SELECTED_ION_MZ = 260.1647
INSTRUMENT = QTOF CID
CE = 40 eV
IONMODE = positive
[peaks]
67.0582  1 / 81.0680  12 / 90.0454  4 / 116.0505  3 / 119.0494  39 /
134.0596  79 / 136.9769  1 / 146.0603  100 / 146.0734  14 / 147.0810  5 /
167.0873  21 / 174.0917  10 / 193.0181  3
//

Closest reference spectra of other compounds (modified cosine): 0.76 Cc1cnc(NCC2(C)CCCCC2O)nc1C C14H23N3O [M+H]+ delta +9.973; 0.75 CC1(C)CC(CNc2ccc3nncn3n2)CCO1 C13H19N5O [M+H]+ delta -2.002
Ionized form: [M+H-CH3OH]+
Best-fit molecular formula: C17H25NO3
Can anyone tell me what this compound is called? N-[(2-hydroxy-1-methylcyclohexyl)methyl]-2-(methoxymethyl)benzamide
Compound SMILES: C(OC)c1ccccc1C(=O)NCC1(C)CCCCC1O
